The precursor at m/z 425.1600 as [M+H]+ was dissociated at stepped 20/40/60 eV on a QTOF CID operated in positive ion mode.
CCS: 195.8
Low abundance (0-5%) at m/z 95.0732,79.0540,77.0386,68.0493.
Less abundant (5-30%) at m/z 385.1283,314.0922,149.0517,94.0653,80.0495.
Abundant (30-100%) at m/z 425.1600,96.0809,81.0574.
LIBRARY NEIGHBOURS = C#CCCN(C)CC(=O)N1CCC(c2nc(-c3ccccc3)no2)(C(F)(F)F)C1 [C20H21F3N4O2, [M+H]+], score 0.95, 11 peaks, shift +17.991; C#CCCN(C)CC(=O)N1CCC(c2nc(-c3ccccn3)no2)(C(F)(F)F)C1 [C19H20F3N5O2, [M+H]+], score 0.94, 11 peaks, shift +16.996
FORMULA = C20H20F4N4O2
PRECURSOR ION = C20H21F4N4O2+
FRAGMENTS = 385.1283 C17H17F4N4O2+; 96.0809 C6H10N+; 94.0653 C6H8N+; 80.0495 C5H6N+; 79.0540 C6H7+
SMILES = Fc1cccc(-c2noc(C3(C(F)(F)F)CCN(C(=O)CN(C)CCC#C)C3)n2)c1
